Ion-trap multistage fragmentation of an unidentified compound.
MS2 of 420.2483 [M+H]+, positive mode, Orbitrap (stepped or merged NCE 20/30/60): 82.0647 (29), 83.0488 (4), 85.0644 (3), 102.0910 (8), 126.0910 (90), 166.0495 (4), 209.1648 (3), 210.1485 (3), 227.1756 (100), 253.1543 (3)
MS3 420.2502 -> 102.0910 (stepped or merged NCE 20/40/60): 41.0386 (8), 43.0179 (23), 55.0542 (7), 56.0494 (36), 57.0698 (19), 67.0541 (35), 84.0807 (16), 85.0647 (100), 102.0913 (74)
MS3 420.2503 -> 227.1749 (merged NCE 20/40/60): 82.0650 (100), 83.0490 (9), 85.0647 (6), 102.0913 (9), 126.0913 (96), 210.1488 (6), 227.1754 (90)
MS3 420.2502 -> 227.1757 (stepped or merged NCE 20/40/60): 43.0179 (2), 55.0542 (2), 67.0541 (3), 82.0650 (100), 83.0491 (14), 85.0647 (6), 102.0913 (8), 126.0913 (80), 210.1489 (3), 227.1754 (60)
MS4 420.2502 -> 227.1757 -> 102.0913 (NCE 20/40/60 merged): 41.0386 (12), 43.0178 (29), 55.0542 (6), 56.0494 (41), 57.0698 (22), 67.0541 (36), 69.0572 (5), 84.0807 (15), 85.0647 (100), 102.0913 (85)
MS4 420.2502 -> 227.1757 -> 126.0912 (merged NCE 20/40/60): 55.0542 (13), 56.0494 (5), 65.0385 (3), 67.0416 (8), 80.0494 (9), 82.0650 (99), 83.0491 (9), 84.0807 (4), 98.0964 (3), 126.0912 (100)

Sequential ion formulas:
C22H34N3O5+ -(C17H22N2O4)-> C5H12NO+
C22H34N3O5+ -(C10H11NO3)-> C12H23N2O2+ -(C7H11NO)-> C5H12NO+
C22H34N3O5+ -(C10H11NO3)-> C12H23N2O2+ -(C5H11NO)-> C7H12NO+
Question: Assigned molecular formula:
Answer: C22H33N3O5
Question: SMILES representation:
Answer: CCOC(=O)c1c(C)[nH]c(C(=O)N2CCC(CC(=O)NCC3CCCO3)CC2)c1C
